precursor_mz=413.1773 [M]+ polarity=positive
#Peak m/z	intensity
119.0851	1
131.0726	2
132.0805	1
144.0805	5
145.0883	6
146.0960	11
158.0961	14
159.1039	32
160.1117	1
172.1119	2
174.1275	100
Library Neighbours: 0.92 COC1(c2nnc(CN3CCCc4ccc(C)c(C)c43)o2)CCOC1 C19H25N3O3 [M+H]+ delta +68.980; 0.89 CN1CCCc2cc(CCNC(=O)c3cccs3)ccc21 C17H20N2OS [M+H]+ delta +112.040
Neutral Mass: 413.1773
Formula: C22H27N3O3S
Fragments: 174.1275 C12H16N+, 159.1039 C11H13N+, 158.0961 C11H12N+, 146.0960 C10H12N+, 145.0883 C10H11N+, 144.0805 C10H10N+
Smiles: Cc1cc(C)c2c(c1)N(CC(=O)N1c3ccc(S(N)(=O)=O)cc3CC1C)CCC2
Instrument: Orbitrap ID-X
Collision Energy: NCE 60%
